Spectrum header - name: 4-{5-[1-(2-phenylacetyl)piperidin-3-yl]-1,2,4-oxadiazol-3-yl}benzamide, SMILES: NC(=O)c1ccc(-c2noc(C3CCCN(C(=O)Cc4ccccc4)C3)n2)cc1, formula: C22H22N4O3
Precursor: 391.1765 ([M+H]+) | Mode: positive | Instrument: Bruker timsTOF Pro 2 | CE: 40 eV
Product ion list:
strong (>30%): 273.1349 [C14H17N4O2+] 112.0760 [C6H10NO+] 91.0545 [C7H7+] 84.0810 [C5H10N+]
medium (5-30%): 374.1510 [C22H20N3O3+] 256.1082 [C14H14N3O2+] 201.1030 [C12H13N2O+] 162.0666 [C8H8N3O+]
weak (<5%): 173.0717 [C10H9N2O+]
CCS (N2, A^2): 190.3
